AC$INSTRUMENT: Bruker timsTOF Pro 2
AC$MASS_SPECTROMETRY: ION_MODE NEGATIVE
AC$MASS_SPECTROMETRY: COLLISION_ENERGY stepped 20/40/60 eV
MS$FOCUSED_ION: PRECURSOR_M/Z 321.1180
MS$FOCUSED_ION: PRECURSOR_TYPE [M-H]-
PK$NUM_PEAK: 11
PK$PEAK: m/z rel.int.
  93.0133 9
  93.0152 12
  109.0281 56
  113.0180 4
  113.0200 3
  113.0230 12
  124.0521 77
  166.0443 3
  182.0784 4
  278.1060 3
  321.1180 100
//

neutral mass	322.1241
precursor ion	C15H15F2N4O2-
formula	C15H16F2N4O2
rdbe	9
smiles	COc1cc(NC(=O)N(C)C(C)c2ccc(F)c(F)c2)ncn1
name	1-[1-(3,4-difluorophenyl)ethyl]-3-(6-methoxypyrimidin-4-yl)-1-methylurea
